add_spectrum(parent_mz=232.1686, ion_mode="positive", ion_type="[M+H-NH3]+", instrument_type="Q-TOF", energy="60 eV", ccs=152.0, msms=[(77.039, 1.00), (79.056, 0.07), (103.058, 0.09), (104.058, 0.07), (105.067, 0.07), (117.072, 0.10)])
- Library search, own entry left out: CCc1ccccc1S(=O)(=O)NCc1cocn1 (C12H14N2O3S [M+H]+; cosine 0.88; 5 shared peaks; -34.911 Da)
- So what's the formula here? C15H24N2O
- Elemental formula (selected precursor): C15H22NO+
- Annotate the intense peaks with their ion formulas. 117.072 C9H9+, 79.056 C6H7+, 77.039 C6H5+
- Which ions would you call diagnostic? 77.039 = phenyl
- Any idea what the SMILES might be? Cc1ccccc1C(C)(C)CNC(=O)C(C)(C)N
